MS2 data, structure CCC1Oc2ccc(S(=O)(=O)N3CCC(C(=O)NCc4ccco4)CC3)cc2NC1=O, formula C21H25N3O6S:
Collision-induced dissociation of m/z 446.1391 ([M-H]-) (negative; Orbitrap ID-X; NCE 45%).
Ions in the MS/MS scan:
162.0190 155
175.0632 332
176.0710 262
209.9859 117
212.0380 130
227.0486 159
240.0325 562
255.0436 999
349.0856 139
378.1119 169
418.1440 288
446.1386 238
